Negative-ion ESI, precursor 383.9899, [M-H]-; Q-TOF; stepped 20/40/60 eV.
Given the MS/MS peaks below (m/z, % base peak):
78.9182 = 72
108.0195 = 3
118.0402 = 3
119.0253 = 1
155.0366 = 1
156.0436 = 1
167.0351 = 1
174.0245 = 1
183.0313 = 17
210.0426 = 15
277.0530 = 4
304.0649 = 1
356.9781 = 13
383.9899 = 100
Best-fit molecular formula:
C16H9BrFN5O
What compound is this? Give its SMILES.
N#Cc1cccnc1-n1cc(NC(=O)c2ccc(F)cc2Br)cn1
Name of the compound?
2-bromo-N-[1-(3-cyanopyridin-2-yl)-1H-pyrazol-4-yl]-4-fluorobenzamide
